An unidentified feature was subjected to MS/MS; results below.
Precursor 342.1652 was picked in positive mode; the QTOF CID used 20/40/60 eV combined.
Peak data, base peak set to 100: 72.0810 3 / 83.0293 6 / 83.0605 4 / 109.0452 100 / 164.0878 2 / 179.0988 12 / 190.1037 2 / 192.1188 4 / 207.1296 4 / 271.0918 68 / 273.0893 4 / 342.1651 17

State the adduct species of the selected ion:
[M+H]+
Molecular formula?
C16H24FN3O2S
Proposed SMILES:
O=S(=O)(NC1CCN(Cc2ccccc2F)CC1)N1CCCC1
